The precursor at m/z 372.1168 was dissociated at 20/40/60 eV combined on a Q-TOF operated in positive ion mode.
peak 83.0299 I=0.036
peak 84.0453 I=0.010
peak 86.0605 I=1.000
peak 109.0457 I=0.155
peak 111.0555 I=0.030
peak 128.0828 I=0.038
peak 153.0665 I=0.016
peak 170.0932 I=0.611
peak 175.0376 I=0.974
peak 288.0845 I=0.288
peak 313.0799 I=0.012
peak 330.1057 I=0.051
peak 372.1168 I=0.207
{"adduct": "[M+H]+", "neutral_mass": "371.1093", "candidate_formulas": "C16H16F3N3O4 (+0.6 ppm), C20H19FNO3P (+2.3 ppm), C11H23Cl2N7OS (+9.0 ppm); 112 CHNOPSFCl formulas within 10 ppm", "formula": "C16H16F3N3O4", "name": "1-[3-(5-methyl-1,2,4-oxadiazol-3-yl)morpholin-4-yl]-2-[3-(trifluoromethoxy)phenyl]ethan-1-one", "smiles": "Cc1nc(C2COCCN2C(=O)Cc2cccc(OC(F)(F)F)c2)no1"}
